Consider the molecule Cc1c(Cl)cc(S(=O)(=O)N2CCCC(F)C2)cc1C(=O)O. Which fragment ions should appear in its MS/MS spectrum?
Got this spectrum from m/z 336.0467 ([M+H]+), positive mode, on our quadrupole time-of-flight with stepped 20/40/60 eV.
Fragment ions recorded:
strong (>30%): 77.0388 102.0719 169.0059 316.0412 336.0472
medium (5-30%): 113.0162 232.9673
Ion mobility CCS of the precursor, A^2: 170.8
